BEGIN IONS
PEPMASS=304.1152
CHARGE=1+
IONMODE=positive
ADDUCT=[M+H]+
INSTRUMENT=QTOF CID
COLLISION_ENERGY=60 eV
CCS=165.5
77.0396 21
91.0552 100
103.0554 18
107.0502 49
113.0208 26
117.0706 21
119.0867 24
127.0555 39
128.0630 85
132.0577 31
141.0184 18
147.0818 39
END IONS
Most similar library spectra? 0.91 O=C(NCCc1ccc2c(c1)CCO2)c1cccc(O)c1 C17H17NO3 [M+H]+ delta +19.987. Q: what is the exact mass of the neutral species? 303.1071. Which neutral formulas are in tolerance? C17H15F2NO2 (+2.8 ppm), C10H23FNO4PS (+3.2 ppm), C17H18FNOS (-4.6 ppm), C14H19F2NO2S (-8.4 ppm); 40 CHNOPSFCl formulas within 10 ppm. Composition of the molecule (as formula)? C17H15F2NO2. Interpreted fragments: 113.0208 C6H3F2+. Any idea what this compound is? N-[2-(2,3-dihydro-1-benzofuran-5-yl)ethyl]-2,3-difluorobenzamide. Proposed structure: O=C(NCCc1ccc2c(c1)CCO2)c1cccc(F)c1F.
